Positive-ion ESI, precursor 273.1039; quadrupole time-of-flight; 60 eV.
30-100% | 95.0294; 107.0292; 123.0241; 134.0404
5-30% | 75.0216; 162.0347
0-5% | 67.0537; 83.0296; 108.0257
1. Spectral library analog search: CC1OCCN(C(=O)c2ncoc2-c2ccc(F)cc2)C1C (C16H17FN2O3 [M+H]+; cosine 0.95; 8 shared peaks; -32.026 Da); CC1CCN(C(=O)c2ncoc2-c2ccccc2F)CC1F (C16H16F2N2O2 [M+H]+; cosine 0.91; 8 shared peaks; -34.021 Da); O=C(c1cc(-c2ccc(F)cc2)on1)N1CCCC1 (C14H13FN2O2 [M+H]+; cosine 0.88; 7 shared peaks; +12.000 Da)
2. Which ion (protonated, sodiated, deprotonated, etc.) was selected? [M+H-H2O]+
3. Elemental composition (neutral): C15H15FN2O3
4. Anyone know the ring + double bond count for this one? 9
5. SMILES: O=C(NC1CCCC1O)c1ncoc1-c1ccc(F)cc1
